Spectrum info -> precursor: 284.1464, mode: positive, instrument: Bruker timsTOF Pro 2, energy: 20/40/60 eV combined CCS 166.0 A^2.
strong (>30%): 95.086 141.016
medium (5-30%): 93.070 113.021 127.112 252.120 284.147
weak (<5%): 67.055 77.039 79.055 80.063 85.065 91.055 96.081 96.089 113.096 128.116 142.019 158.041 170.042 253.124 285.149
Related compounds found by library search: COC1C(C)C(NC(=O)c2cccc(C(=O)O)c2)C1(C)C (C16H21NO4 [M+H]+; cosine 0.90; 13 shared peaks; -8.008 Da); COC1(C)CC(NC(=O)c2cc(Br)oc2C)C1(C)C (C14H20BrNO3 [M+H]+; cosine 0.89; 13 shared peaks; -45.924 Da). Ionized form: [M+H]+. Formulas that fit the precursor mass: C18H21NS (-1.2 ppm), C15H19F2NO2 (+2.6 ppm), C9H21N3O7 (+4.1 ppm), C18H18FNO (+6.6 ppm), C10H22FN3O3S (+8.9 ppm); 17 CHNOPSFCl formulas within 10 ppm. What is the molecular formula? C15H19F2NO2. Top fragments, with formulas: 252.120 C14H16F2NO+; 158.041 C7H6F2NO+; 141.016 C7H3F2O+; 127.112 C8H15O+; 113.021 C6H3F2+; 95.086 C7H11+; 93.070 C7H9+. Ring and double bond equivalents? 6. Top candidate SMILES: COC1C(C)C(NC(=O)c2cc(F)cc(F)c2)C1(C)C.
